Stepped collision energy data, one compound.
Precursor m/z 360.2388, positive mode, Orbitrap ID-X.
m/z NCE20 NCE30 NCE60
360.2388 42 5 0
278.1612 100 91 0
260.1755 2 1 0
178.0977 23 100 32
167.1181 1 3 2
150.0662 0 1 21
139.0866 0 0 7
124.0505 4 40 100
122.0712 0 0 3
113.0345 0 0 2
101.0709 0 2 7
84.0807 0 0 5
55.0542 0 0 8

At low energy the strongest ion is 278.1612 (C13H20N5O2+), but at high energy 124.0505 (C5H6N3O+) outgrows it.
Adduct: [M+H]+
Fragments: 278.1612 C13H20N5O2+, 178.0977 C9H12N3O+, 150.0662 C7H8N3O+, 124.0505 C5H6N3O+
Formula: C19H29N5O2
Smiles: O=C1NCCCN1C1CCN(c2cncc(OC3CCCCC3)n2)CC1
Name: 1-{1-[6-(cyclohexyloxy)pyrazin-2-yl]piperidin-4-yl}-1,3-diazinan-2-one
